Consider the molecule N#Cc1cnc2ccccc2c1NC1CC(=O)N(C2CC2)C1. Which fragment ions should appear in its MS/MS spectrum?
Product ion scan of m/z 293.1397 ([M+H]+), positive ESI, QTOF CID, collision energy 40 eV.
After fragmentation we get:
# peak_mz,Int.
68.0497,2
79.0543,3
80.0496,3
82.0284,2
84.0444,10
96.0809,12
116.0497,4
124.0757,16
143.0614,3
155.0602,10
170.0715,100
182.0718,7
196.0505,28
210.1021,2
CCS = 173.4
